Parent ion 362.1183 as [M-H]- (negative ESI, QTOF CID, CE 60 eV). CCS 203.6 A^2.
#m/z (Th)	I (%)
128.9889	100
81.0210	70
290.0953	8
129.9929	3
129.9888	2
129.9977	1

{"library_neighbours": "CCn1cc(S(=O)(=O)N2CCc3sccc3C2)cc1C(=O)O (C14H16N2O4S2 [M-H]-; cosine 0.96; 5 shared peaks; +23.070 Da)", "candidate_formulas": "C17H21N3O4S (+0.8 ppm), C14H19F2N3O6 (+3.8 ppm), C13H21N3O9 (-6.1 ppm), C20H23ClFNS (+8.8 ppm); 92 CHNOPSFCl formulas within 10 ppm", "formula": "C17H21N3O4S", "smiles": "CCn1cc(S(=O)(=O)N2CCN(c3ccccc3)CC2)cc1C(=O)O", "name": "1-ethyl-4-[(4-phenylpiperazin-1-yl)sulfonyl]-1H-pyrrole-2-carboxylic acid"}
